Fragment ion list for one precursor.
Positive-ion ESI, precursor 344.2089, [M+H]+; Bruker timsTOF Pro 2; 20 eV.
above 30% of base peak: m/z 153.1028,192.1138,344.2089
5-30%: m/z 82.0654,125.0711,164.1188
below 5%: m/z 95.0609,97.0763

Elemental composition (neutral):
C18H25N5O2
Degrees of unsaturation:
9
Substructure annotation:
tertiary amine, pyridine, pyrrolidine
2D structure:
CN(C)Cc1cc(OC2CCN(Cc3nc(C4CC4)no3)C2)ccn1
